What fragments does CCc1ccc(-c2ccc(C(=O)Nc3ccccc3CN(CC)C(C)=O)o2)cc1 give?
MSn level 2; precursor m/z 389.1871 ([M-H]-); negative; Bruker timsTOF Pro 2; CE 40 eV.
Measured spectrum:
- 30-100%: 171.080 [C12H11O-]
- 5-30%: 86.060 [C4H8NO-],147.092 [C9H11N2-],156.054,175.087 [C10H11N2O-],347.179 [C22H23N2O2-]
- 0-5%: 92.050 [C6H6N-],157.076,348.175
Collision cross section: 208.0
